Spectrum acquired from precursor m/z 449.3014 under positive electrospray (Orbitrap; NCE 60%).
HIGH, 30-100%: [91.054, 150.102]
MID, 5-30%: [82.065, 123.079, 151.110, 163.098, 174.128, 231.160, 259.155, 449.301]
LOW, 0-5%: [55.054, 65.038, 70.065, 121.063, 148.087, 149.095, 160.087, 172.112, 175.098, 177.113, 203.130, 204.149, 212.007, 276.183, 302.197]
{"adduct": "[M+H]+", "formula": "C26H36N6O", "rdbe": "12", "groups": "amide, tertiary amine, benzene ring, piperidine, pyrrolidine, pyrimidine", "smiles": "O=C(NC1CCN(Cc2ccccc2)CC1)C1CCN(c2cncnc2N2CCCC2)CC1", "name": "N-(1-BENZYLPIPERIDIN-4-YL)-1-[4-(PYRROLIDIN-1-YL)PYRIMIDIN-5-YL]PIPERIDINE-4-CARBOXAMIDE"}
